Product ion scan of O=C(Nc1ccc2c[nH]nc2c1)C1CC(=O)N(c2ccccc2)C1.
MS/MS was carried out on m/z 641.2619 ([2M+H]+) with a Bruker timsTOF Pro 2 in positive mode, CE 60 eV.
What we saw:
321.134		0.03
218.119		0.03
216.077		0.54 C11H10N3O2+
188.083		0.51 C10H10N3O+
160.077		0.10 C10H10NO+
134.075		0.05
134.072		0.04 C7H8N3+
108.082		0.05 C7H10N+
106.066		1.00 C7H8N+
CCS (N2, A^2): 257.4
